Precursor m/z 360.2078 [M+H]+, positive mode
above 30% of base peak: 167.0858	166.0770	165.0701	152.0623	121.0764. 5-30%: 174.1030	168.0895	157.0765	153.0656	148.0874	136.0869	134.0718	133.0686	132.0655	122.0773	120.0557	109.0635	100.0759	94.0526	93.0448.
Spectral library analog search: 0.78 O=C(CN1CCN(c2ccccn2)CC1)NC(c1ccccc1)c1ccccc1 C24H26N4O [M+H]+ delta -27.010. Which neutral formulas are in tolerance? C23H25N3O (+2.1 ppm), C11H29N5O8 (-3.0 ppm), C19H31ClFNO2 (-6.2 ppm), C12H27F2N5O5 (+7.0 ppm), C15H32F2NO4P (-8.8 ppm); 37 CHNOPSFCl formulas within 10 ppm. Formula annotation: C23H25N3O. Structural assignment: OC1CCN(c2ncccc2NCc2cccc(-c3ccccc3)c2)CC1. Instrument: Bruker timsTOF Pro 2. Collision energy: 60 eV. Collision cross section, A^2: 195.1.
